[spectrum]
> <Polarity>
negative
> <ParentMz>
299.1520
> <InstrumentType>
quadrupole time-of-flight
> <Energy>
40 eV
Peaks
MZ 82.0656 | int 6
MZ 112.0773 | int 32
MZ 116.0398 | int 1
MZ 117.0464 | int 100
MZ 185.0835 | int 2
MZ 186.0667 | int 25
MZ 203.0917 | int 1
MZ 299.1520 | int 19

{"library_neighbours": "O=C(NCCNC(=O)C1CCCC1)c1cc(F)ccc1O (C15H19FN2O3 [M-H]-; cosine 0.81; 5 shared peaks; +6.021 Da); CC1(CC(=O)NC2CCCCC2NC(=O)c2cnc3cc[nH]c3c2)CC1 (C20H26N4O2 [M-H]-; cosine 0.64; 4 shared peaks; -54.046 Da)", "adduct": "[M-H]-", "neutral_mass": "300.1586", "formula": "C16H20N4O2", "fragments": "186.0667 C10H8N3O-; 117.0464 C7H5N2-; 112.0773 C6H10NO-; 82.0656 C5H8N-", "smiles": "O=C(NCCN1CCCCCC1=O)c1cccc2cn[nH]c12"}
